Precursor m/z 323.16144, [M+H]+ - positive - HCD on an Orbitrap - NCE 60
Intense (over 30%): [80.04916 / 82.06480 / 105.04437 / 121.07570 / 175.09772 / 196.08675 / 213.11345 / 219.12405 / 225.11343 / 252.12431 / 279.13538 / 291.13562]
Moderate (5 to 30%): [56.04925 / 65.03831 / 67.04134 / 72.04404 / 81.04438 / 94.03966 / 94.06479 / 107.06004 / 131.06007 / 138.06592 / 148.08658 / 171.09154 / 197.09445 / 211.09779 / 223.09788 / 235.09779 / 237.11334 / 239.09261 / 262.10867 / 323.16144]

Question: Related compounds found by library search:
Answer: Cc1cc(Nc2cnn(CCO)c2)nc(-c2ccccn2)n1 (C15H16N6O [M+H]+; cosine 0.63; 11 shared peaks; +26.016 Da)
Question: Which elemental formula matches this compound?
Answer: C17H18N6O
Question: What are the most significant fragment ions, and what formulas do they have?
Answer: 291.13562 C16H15N6+, 279.13538 C15H15N6+, 213.11345 C12H13N4+, 196.08675 C12H10N3+, 121.07570 C7H9N2+
Question: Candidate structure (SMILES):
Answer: OCCn1cc(Nc2nc(-c3cccnc3)nc3c2CCC3)cn1
